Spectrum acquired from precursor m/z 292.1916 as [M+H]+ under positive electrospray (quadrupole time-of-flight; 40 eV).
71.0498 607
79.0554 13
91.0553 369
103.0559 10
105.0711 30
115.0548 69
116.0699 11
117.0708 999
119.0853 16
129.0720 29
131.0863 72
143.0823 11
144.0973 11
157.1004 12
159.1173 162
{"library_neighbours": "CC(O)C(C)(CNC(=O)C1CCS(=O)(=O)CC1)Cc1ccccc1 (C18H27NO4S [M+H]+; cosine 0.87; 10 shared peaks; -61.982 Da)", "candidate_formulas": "C14H26FNO4 (-0.9 ppm), C17H25NO3 (+3.0 ppm), C10H22FN7O2 (+8.3 ppm); 10 CHNOPSFCl formulas within 10 ppm", "formula": "C17H25NO3", "fragments": "159.1173 C12H15+; 131.0863 C10H11+; 117.0708 C9H9+; 91.0553 C7H7+; 71.0498 C4H7O+", "groups": "amide, alcohol, benzene ring", "smiles": "CC(O)C(C)(CNC(=O)C1CCCO1)Cc1ccccc1", "name": "N-(2-benzyl-3-hydroxy-2-methylbutyl)oxolane-2-carboxamide"}
